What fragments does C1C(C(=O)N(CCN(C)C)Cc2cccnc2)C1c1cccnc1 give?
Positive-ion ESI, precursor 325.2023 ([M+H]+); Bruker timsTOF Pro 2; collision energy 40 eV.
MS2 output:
65.0390 3
72.0441 2
92.0495 100
117.0579 13
146.0603 3
187.0856 3
188.0943 4
280.1449 12
